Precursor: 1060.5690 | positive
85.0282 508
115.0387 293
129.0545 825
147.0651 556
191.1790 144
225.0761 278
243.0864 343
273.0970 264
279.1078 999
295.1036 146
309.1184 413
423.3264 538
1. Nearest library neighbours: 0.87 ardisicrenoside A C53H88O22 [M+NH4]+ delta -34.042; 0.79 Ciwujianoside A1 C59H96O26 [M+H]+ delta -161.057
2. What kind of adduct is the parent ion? [M+NH4]+
3. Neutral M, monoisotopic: 1042.5349
4. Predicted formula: C52H82O21
5. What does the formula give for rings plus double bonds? 12
6. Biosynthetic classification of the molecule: Terpenoids; Triterpenoids
7. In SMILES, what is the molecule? OC1C(O)C(C)OC(OC2C(CO)OC(OC3CCC4(C)C(CCC5(C)C4CC=C4C6CC(=C)CCC6(C(=O)OC6OC(CO)C(O)C(O)C6O)CCC45C)C3(C)C)C(O)C2OC2OCC(O)C(O)C2O)C1O
8. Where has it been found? Euptelea polyandra
9. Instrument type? Orbitrap ID-X
10. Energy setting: 20% (normalized)
